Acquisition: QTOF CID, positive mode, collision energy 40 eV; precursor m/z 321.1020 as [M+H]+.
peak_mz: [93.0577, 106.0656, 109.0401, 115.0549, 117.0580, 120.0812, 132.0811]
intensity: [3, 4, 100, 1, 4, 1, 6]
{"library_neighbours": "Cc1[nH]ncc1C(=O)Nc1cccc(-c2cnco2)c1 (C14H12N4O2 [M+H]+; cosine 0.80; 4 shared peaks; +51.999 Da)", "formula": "C14H16N4O3S", "precursor_ion": "C14H17N4O3S+", "groups": "amide; aniline nitrogen; sulfonamide; benzene ring; pyrazole", "smiles": "Cc1cc(C(=O)N2CC(S(=O)(=O)Nc3ccccc3)C2)[nH]n1"}
